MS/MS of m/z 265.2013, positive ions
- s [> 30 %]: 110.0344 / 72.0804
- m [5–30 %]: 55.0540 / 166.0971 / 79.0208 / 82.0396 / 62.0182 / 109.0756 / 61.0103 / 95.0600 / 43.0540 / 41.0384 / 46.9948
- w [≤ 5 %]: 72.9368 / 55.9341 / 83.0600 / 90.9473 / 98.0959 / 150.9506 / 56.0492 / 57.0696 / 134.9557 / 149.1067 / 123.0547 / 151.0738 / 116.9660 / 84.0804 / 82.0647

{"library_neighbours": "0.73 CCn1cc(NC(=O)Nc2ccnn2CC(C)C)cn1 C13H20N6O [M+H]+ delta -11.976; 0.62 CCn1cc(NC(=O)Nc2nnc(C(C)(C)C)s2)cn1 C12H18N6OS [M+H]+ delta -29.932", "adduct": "[M+H]+", "neutral_mass": "264.1950", "formula": "C14H24N4O", "diagnostic_ions": "57.0696 = butyl cation", "smiles": "n1ccc(NC(=O)N2CC(C)C2)n1C(C)CC(C)C", "instrument": "Orbitrap ID-X", "collision_energy": "60% (normalized)"}
